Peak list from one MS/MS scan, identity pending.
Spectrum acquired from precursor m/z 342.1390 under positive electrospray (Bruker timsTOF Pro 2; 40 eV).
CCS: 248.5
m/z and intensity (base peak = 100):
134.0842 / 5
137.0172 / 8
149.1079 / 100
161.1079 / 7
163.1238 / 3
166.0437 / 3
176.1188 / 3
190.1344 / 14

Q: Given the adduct [M+H]+, what is the neutral mass? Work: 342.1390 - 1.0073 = 341.1317 Da.
Elemental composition C17H19N5OS (+2.0 ppm, RDBE 11), picked from 54 formulas within 10 ppm.
Annotated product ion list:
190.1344 C11H16N3+, loss of C6H4N2OS
161.1079 C10H13N2+, loss of C7H7N3OS
149.1079 C9H13N2+, loss of C8H7N3OS
137.0172 C6H5N2S+, loss of C11H15N3O
134.0842 C8H10N2+, loss of C9H10N3OS
Record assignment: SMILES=n1oc(CN2CCc3c(nc(C4CC4)n3C)C2)nc1-c1cccs1; formula=C17H19N5OS
